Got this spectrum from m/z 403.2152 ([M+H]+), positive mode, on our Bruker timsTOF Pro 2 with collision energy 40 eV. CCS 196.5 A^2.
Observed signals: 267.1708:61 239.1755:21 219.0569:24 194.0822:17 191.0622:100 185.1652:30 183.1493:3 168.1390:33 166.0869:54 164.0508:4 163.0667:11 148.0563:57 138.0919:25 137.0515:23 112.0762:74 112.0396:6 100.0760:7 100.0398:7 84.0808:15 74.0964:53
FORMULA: C21H27FN4O3
SMILES: CCN(CC)C(=O)C1CCN(C(=O)CCc2nc(-c3ccc(F)cc3)no2)CC1
